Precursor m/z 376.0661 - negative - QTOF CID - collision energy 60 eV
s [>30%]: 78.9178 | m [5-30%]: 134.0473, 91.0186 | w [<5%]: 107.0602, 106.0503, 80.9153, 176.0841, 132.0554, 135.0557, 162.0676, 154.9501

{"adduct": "[M-H]-", "fragments": "134.0473 C7H6N2O-; 107.0602 C6H7N2-; 78.9178 Br-", "diagnostic_ions": "78.9178 = bromide", "formula": "C17H20BrN3O2", "rdbe": "9", "groups": "amide, benzene ring, pyrazole, aryl bromide", "smiles": "CC1Cc2c(C(=O)N(C)Cc3ccc(Br)cc3)n[nH]c2C(C)O1"}
